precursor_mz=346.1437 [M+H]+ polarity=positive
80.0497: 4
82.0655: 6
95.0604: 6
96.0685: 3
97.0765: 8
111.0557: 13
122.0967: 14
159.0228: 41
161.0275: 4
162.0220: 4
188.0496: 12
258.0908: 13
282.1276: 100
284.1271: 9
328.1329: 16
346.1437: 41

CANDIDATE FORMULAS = C10H19F4N7S (+1.6 ppm), C14H23N3O5S (+1.7 ppm), C10H23N3O10 (-5.6 ppm), C16H24ClNO5 (+6.2 ppm), C9H21F2N7O3S (-8.8 ppm); 63 CHNOPSFCl formulas within 10 ppm
FORMULA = C14H23N3O5S
FRAGMENTS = 328.1329 C14H22N3O4S+, 282.1276 C13H20N3O2S+, 258.0908 C10H16N3O3S+, 122.0967 C8H12N+, 97.0765 C5H9N2+
NEUTRAL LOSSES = H2O (water) to 328.1329
SMILES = Cc1cnn(C)c1S(=O)(=O)N1CCC(O)(C(C)(C)C(=O)O)CC1
INSTRUMENT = Bruker timsTOF Pro 2
COLLISION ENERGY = 20/40/60 eV combined
CCS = 179.3
